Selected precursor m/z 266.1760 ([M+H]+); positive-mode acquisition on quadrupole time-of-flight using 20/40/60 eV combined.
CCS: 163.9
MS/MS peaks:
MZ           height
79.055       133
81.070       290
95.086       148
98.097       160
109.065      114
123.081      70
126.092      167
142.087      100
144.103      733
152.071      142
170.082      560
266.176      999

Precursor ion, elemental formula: C15H24NO3+
Annotate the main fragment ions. 170.082 C8H12NO3+, 152.071 C8H10NO2+, 144.103 C7H14NO2+, 126.092 C7H12NO+, 98.097 C6H12N+, 95.086 C7H11+, 81.070 C6H9+, 79.055 C6H7+
What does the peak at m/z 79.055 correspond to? C6H7+
Suggest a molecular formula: C15H23NO3
Identified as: 1-[2-(cyclohex-1-en-1-yl)acetyl]-6-methylpiperidine-3-carboxylic acid
Identify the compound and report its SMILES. CC1CCC(C(=O)O)CN1C(=O)CC1=CCCCC1
